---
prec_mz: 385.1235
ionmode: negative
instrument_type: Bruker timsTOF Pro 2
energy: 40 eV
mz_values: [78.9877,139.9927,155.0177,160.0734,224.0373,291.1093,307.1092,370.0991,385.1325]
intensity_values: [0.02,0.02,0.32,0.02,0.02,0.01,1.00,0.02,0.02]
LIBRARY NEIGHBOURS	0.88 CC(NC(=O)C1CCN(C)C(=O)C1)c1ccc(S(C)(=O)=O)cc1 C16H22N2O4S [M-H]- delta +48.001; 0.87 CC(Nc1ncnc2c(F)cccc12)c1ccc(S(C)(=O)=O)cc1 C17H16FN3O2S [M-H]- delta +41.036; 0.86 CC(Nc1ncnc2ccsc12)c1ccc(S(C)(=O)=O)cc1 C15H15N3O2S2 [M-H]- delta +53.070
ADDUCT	[M-H]-
FORMULA	C20H22N2O4S
GROUPS	amide; lactam; sulfone; benzene ring
SMILES	CC(NC(=O)c1cccc(N2CCCC2=O)c1)c1ccc(S(C)(=O)=O)cc1
NAME	N-[1-(4-methanesulfonylphenyl)ethyl]-3-(2-oxopyrrolidin-1-yl)benzamide
